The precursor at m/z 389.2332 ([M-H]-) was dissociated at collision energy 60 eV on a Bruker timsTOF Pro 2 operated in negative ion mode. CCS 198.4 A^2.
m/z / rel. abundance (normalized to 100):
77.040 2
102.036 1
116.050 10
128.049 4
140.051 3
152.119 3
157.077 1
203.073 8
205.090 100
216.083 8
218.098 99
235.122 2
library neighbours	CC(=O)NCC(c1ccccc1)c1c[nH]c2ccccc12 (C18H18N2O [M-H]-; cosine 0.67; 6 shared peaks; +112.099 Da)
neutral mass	390.2420
candidate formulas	C13H32F2N6O5 (+0.6 ppm), C18H34F4O4 (+3.0 ppm), C24H30N4O (-3.8 ppm), C11H29F3N10O2 (-5.7 ppm), C10H32FN10O3P (+6.2 ppm); 45 CHNOPSFCl formulas within 10 ppm
formula	C24H30N4O
precursor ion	C24H29N4O-
fragments	218.098 C16H12N-, 205.090 C15H11N-, 116.050 C8H6N-
smiles	O=C(NCCCN1CCCC1)NCC(c1ccccc1)c1c[nH]c2ccccc12
